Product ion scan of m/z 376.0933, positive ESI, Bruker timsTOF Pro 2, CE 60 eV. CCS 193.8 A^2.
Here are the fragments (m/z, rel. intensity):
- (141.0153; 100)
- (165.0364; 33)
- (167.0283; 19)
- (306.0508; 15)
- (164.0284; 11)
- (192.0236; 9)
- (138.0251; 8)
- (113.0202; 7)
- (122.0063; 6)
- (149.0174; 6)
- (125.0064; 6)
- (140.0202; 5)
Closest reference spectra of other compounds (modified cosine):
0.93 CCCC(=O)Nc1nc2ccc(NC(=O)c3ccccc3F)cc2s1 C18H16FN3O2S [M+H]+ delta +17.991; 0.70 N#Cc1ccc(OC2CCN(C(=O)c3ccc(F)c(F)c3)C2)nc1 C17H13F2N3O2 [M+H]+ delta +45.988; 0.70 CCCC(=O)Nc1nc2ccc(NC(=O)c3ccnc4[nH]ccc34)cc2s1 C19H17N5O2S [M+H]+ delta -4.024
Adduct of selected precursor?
[M+H]+
Anyone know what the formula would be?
C18H15F2N3O2S
SMILES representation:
CCCC(=O)Nc1nc2ccc(NC(=O)c3c(F)cccc3F)cc2s1
